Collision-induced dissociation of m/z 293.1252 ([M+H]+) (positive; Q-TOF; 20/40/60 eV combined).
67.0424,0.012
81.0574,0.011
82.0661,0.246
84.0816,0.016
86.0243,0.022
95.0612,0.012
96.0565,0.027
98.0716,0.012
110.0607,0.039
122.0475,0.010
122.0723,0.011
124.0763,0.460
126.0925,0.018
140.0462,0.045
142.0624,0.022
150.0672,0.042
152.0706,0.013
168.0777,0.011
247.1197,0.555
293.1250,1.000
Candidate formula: C13H16N4O4. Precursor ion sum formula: C13H17N4O4+. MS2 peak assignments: 247.1197 C12H15N4O2+; 124.0763 C7H10NO+; 82.0661 C5H8N+. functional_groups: carboxylic acid, amide, pyrazole. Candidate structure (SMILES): O=C(Nc1cnn(CC(=O)O)c1)C(C)c1c(C)noc1C.
